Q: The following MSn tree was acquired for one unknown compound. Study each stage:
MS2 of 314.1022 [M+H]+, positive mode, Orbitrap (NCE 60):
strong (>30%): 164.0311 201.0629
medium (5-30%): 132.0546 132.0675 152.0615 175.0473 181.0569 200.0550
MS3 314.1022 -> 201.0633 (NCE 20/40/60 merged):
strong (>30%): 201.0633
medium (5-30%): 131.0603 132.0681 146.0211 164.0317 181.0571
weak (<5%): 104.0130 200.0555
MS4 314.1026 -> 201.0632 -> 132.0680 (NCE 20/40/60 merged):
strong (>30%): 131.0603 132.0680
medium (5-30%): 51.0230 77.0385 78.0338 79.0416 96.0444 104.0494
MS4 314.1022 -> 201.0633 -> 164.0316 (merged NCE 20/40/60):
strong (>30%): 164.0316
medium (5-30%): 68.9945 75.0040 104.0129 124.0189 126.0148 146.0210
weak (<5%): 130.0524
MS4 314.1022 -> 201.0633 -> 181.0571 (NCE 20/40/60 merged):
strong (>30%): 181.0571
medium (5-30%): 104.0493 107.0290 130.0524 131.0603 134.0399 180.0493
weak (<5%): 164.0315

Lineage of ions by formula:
C13H12F4N5+ -(C4H4FN3)-> C9H8F3N2+ -(CF3)-> C8H8N2+
C13H12F4N5+ -(C4H4FN3)-> C9H8F3N2+ -(FH4N)-> C9H4F2N+
C13H12F4N5+ -(C4H4FN3)-> C9H8F3N2+ -(FH)-> C9H7F2N2+
{"formula": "C13H11F4N5", "smiles": "C(F)(F)(F)c1ccnc(N2CC(Nc3ncncc3F)C2)c1"}
